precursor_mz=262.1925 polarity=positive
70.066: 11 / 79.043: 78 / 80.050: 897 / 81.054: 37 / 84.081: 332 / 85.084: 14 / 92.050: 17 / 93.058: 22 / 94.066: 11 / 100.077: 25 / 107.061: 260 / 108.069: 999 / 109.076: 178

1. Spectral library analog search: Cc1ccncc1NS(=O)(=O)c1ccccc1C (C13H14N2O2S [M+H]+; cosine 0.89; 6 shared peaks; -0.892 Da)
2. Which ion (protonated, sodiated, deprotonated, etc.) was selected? [M+H]+
3. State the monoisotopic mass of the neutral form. 261.1841
4. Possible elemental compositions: C12H24FN3O2 (-0.1 ppm), C13H28NO2P (-2.1 ppm), C14H28ClNO (-2.8 ppm), C15H23N3O (+4.3 ppm), C12H27N3OS (-8.7 ppm)
5. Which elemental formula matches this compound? C15H23N3O
6. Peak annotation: 108.069 C6H8N2+, 107.061 C6H7N2+, 84.081 C5H10N+, 80.050 C5H6N+, 79.043 C5H5N+
7. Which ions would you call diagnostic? 84.081 = tetrahydropyridinium (piperidine type)
8. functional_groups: amide, secondary amine, pyridine, piperidine
9. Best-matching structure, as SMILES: C(NC1CCN(C(=O)C(C)C)CC1)c1ccncc1
10. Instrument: Bruker timsTOF Pro 2
11. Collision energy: 40 eV
